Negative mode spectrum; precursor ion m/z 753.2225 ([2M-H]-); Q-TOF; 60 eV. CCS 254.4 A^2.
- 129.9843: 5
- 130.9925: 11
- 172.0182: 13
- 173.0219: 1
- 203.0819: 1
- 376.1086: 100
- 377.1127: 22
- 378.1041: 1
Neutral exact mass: 377.1158. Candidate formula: C16H19N5O4S. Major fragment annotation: 376.1086 C16H18N5O4S-, 172.0182 C5H6N3O2S-, 130.9925 C3H3N2O2S-. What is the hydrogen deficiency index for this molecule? 10. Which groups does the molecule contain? amide; sulfonamide; benzene ring; piperazine; pyrazole. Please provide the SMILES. CNC(=O)c1cccc(C(=O)N2CCN(S(=O)(=O)c3cc[nH]n3)CC2)c1.
